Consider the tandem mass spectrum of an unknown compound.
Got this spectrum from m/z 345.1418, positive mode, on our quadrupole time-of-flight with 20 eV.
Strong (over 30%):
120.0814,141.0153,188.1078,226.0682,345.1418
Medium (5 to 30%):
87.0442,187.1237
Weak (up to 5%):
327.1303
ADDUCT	[M+H]+
PRECURSOR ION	C19H19F2N2O2+
FORMULA	C19H18F2N2O2
RDBE	11
GROUPS	amide; benzene ring; aryl fluoride
SMILES	O=C(NCCCC(=O)N1Cc2ccccc2C1)c1c(F)cccc1F
